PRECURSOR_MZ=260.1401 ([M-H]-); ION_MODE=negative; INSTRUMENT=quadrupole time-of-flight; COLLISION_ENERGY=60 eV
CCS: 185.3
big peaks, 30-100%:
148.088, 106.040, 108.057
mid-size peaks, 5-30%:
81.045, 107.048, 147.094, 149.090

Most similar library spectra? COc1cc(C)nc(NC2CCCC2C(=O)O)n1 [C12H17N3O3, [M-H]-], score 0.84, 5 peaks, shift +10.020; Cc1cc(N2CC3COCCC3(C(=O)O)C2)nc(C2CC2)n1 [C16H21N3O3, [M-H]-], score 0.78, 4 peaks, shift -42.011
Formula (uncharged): C14H19N3O2
Assign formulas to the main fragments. 148.088 C8H10N3-, 147.094 C9H11N2-, 108.057 C5H6N3-, 106.040 C5H4N3-
Putative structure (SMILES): Cc1cc(N2CCC(C)(C(=O)O)C2)nc(C2CC2)n1
